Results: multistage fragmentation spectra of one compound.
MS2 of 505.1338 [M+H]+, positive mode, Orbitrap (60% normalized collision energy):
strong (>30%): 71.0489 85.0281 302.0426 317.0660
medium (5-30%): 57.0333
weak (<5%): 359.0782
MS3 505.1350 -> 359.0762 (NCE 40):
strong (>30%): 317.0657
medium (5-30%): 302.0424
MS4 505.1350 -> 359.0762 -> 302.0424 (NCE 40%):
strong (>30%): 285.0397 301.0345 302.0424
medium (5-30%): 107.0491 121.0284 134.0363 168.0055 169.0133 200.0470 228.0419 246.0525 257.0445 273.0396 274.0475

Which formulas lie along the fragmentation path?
C24H25O12+ -(C6H10O4)-> C18H15O8+ -(C3H5O)-> C15H10O7+
- Empirical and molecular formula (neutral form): C24H24O12
- Structure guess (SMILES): C1(C)OC(Oc2c(-c3ccc(O)cc3)oc3c(OC(C)=O)c(OC)cc(O)c3c2=O)C(O)C(O)C1O
